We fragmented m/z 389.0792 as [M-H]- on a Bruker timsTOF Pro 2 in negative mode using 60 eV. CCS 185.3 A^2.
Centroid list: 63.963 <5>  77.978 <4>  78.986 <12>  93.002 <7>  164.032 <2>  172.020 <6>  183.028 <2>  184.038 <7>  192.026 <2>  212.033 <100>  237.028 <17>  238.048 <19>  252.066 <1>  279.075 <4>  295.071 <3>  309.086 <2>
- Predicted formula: C16H17F3N2O4S
- Annotated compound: N-(1-methanesulfonyl-2-methylpropan-2-yl)-2-oxo-7-(trifluoromethyl)-1,2-dihydroquinoline-3-carboxamide
- Any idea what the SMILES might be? c1(C(=O)NC(C)(C)CS(C)(=O)=O)cc2ccc(C(F)(F)F)cc2[nH]c1=O
